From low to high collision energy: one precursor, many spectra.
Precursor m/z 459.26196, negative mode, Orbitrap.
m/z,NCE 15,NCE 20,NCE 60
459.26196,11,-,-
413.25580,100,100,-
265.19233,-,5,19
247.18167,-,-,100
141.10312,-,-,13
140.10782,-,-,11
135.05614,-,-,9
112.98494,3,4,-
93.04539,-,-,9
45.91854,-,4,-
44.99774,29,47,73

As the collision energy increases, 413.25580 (C23H33N4O3-) gives way to 247.18167 (C15H23N2O-) as the dominant ion.
Which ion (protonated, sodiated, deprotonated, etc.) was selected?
[M+HCOO]-
Neutral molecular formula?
C23H34N4O3
2D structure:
CC(=O)Nc1ccc(CNC(=O)C2CCC(NC(=O)CC3CCCCC3)CC2)cn1
